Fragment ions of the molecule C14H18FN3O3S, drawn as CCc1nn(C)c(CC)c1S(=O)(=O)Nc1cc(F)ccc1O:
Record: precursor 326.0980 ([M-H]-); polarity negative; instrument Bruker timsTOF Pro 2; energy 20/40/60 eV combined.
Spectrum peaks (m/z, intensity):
strong (>30%): 201.071
medium (5-30%): 326.099 137.109
weak (<5%): 137.025 93.035
CCS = 169.6
